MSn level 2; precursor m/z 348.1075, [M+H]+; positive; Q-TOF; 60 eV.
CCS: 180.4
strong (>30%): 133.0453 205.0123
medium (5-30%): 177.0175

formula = C18H18FNO3S
smiles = O=C(c1ccc(-c2ccc(F)cc2)s1)N1CCOCC12CCOC2
name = 6-[5-(4-fluorophenyl)thiophene-2-carbonyl]-2,9-dioxa-6-azaspiro[4.5]decane
